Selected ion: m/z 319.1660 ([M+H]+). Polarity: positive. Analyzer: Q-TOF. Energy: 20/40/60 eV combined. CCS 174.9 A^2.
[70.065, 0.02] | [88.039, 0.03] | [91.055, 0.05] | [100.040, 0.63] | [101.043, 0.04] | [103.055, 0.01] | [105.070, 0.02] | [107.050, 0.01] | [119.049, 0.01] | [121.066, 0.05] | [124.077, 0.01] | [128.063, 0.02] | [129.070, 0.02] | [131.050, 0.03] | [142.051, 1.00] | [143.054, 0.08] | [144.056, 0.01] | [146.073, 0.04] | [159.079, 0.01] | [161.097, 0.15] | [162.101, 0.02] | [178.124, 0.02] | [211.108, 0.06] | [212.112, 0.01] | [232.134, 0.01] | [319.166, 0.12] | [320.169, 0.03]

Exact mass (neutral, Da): 318.1580
Possible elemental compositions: C17H22N2O4 (+2.4 ppm), C16H27ClO4 (-3.3 ppm), C15H19FN6O (-5.4 ppm), C18H23FN2S (+6.7 ppm); 33 CHNOPSFCl formulas within 10 ppm
From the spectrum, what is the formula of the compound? C17H22N2O4
Proposed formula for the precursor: C17H23N2O4+
In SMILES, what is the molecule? COc1ccc(C2CCCN2C(=O)CCN2CCOC2=O)cc1
